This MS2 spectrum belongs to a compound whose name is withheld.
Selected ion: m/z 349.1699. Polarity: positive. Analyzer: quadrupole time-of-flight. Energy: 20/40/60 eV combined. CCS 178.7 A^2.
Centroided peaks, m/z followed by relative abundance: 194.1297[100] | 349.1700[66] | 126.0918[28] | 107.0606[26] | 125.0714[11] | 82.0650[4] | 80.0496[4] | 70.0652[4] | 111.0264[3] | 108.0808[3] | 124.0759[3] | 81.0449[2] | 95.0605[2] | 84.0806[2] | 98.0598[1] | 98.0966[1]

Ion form [M+H]+; neutral M computed as 349.1699 - 1.0073 = 348.1626.
Formula: C17H24N4O2S, +1.8 ppm, RDBE 8 (one of 58 candidates at 10 ppm).
Proposed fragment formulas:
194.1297 C10H16N3O+, loss of C7H9NOS
126.0918 C7H12NO+, loss of C10H13N3OS
125.0714 C6H9N2O+, loss of C11H16N2OS
111.0264 C6H7S+, loss of C11H18N4O2
107.0606 C6H7N2+, loss of C11H18N2O2S
82.0650 C5H8N+, loss of C12H17N3O2S
80.0496 C5H6N+, loss of C12H19N3O2S
70.0652 C4H8N+, loss of C13H17N3O2S
The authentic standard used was 2-{2-[(1H-pyrazol-1-yl)methyl]morpholin-4-yl}-N-[2-(thiophen-2-yl)ethyl]propanamide, C17H24N4O2S, SMILES c1cnn(CC2CN(C(C)C(=O)NCCc3cccs3)CCO2)c1.
